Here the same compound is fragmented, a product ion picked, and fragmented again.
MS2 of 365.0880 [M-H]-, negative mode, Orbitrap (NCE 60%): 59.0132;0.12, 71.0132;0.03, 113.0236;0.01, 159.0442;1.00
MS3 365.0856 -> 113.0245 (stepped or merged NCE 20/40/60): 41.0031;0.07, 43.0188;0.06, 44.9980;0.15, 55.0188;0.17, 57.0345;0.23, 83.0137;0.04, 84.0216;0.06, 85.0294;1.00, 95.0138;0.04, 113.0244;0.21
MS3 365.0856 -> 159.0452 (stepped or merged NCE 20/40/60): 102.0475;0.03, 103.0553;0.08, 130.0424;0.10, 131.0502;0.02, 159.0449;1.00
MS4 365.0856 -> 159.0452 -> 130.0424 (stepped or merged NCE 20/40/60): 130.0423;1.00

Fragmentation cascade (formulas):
C17H17O9- -(C12H12O6)-> C5H5O3-
C17H17O9- -(C7H10O7)-> C10H7O2- -(CHO)-> C9H6O-
{"formula": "C17H18O9", "class": "Organooxygen compounds / Carbohydrates and carbohydrate conjugates", "smiles": "O=C(O)C=Cc1ccc2occc2c1OC1OC(CO)C(O)C(O)C1O", "name": "Isopsoralenoside"}
